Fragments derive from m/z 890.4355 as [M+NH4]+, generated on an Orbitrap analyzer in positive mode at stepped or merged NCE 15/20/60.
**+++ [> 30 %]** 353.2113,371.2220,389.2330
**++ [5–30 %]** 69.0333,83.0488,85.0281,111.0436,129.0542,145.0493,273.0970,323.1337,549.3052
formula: C42H64O19
name: Thevetin A
smiles: COC1C(O)C(OC2CCC3(C=O)C(CCC4C3CCC3(C)C(C5=CC(=O)OC5)CCC43O)C2)OC(C)C1OC1OC(COC2OC(CO)C(O)C(O)C2O)C(O)C(O)C1O
main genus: Thevetia
